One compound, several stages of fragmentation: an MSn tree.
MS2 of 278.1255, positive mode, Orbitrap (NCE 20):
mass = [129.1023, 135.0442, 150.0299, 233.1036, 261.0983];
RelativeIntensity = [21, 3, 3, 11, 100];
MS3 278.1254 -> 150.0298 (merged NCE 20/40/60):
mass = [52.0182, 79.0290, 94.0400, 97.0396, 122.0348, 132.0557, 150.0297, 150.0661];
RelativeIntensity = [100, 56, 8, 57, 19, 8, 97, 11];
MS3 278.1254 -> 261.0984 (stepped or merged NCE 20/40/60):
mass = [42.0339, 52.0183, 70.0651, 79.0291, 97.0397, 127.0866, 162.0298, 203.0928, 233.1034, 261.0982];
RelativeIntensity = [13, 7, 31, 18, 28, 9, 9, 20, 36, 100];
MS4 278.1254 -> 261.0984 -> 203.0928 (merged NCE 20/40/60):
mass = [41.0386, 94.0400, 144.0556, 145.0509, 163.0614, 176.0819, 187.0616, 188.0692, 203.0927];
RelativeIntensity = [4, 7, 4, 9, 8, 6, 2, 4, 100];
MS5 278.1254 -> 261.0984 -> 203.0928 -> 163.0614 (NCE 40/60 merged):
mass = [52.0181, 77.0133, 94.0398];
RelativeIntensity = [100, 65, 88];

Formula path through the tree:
C12H16N5O3+ -(C6H12N2O)-> C6H4N3O2+
C12H16N5O3+ -(H3N)-> C12H13N4O3+ -(C2H2O2)-> C10H11N4O+ -(C3H4)-> C7H7N4O+
- Name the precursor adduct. [M+H]+
- Give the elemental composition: C12H15N5O3
- Propose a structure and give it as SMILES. CC1CN(C(=O)c2nccnc2C(N)=O)CC(=O)N1C
